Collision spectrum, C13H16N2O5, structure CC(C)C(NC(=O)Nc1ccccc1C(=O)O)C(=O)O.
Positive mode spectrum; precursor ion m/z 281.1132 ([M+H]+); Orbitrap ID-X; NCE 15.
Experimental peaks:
Abundant (above 30% of base peak): 138.054	120.044. Less abundant (5-30%): 118.086	72.080.
